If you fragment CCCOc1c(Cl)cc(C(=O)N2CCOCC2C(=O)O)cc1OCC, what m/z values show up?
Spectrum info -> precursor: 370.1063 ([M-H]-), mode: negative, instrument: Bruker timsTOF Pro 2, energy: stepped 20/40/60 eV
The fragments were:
{126.9961, 4}
{141.9826, 5}
{142.9905, 8}
{171.0216, 10}
{257.0591, 100}
{370.1058, 27}
Ion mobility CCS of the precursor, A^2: 188.3
